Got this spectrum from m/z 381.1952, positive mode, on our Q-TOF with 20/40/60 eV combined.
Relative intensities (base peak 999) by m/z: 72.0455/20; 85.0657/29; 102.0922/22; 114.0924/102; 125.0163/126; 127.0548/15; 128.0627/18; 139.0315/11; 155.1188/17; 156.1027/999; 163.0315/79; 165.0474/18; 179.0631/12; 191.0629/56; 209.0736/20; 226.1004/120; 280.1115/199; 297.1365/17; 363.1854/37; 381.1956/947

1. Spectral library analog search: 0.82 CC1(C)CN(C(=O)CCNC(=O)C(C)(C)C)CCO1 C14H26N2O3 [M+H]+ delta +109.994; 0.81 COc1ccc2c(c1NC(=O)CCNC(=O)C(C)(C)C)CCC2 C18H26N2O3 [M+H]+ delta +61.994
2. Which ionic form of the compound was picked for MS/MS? [M+H]+
3. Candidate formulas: C17H32O7S (+2.8 ppm), C20H29ClN2O3 (+3.3 ppm), C11H25FN10O2S (+3.3 ppm), C15H27ClF2N6O (-6.2 ppm), C13H25F5N4O3 (+8.5 ppm); 68 CHNOPSFCl formulas within 10 ppm
4. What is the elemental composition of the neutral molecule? C20H29ClN2O3
5. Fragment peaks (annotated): 280.1115 C15H19ClNO2+; 156.1027 C8H14NO2+; 125.0163 C7H6Cl+
6. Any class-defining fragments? 125.0163 = chlorobenzyl
7. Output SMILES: CC(C)(C)C(=O)NCCC(=O)NCC1(c2ccc(Cl)cc2)CCOCC1
